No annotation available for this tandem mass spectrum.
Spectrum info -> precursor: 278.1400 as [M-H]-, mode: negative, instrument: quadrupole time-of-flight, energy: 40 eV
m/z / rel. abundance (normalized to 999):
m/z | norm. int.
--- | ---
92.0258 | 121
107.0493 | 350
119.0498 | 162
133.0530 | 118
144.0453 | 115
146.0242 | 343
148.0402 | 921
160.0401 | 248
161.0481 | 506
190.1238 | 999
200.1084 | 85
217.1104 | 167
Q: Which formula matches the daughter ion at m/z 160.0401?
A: C9H6NO2-
Q: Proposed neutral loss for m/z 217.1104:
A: C2H5O2
Q: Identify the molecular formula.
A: C15H21NO4
Q: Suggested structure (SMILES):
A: COc1ccc(C(=O)N(CC(=O)O)CC(C)(C)C)cc1
